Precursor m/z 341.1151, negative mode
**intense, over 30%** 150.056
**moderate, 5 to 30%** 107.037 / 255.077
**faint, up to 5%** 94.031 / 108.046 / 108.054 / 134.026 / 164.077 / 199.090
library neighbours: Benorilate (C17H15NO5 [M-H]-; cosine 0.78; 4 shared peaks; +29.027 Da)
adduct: [M-H]-
candidate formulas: C21H17F3O (-2.3 ppm), C18H18N2O5 (+2.4 ppm), C15H22ClF3O3 (+4.1 ppm), C8H17ClF2N10O (-5.7 ppm), C12H27N2O3PS2 (+6.7 ppm); 75 CHNOPSFCl formulas within 10 ppm
formula: C18H18N2O5
fragments: 255.077 C14H11N2O3-; 150.056 C8H8NO2-; 107.037 C6H5NO-
groups: amide; benzene ring
name: N-(2,3-dihydro-1,4-benzodioxin-6-yl)-2-(4-acetamidophenoxy)acetamide
smiles: N(C(C)=O)c1ccc(OCC(=O)Nc2ccc3c(c2)OCCO3)cc1
instrument: Bruker timsTOF Pro 2
collision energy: 40 eV
ccs: 190.2
